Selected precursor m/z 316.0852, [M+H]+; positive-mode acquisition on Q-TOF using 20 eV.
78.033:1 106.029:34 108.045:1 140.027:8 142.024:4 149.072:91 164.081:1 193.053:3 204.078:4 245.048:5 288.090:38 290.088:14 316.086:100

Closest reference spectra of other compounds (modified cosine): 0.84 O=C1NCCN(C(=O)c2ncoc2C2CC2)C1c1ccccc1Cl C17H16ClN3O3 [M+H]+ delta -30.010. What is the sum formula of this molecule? C16H14ClN3O2. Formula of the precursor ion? C16H15ClN3O2+. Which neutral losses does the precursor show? CO (carbon monoxide) to 288.090. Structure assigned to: 3-(2-chlorophenyl)-4-(pyridine-3-carbonyl)piperazin-2-one. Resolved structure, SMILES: c1cncc(C(=O)N2CCNC(=O)C2c2ccccc2Cl)c1.
